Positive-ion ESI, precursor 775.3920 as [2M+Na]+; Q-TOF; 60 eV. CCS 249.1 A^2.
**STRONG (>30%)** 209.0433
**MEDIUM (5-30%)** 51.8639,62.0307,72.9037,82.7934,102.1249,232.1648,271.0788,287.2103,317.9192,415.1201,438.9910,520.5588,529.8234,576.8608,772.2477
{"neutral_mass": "376.2012", "formula": "C21H24N6O", "precursor_ion": "C42H48N12NaO2+", "smiles": "CCC1CN(C)c2ccccc2CN1C(=O)Nc1cccnc1-n1cccn1"}
